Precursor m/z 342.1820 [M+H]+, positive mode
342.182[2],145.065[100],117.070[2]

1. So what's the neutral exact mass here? 341.1739
2. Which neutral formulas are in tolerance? C12H29ClN5O2P (0.0 ppm), C13H29Cl2N5O (-0.6 ppm), C19H23N3O3 (+2.3 ppm), C16H30ClF2NS (-2.4 ppm), C11H28ClN7OS (-5.1 ppm); 41 CHNOPSFCl formulas within 10 ppm
3. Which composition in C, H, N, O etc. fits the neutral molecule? C19H23N3O3
4. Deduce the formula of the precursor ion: C19H24N3O3+
5. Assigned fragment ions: 145.065 C10H9O+
6. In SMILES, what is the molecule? Cc1noc(C(NC(=O)c2cccc3c2CCC3)C2CCOCC2)n1
7. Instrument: Bruker timsTOF Pro 2
8. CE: 20 eV
9. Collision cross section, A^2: 184.1
